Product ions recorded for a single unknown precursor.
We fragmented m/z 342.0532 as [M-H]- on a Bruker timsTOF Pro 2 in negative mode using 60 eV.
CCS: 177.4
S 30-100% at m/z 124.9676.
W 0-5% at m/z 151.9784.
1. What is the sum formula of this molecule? C14H12F3N3O2S
2. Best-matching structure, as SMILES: CC(=O)Nc1ccc(CNC(=O)c2scnc2C(F)(F)F)cc1
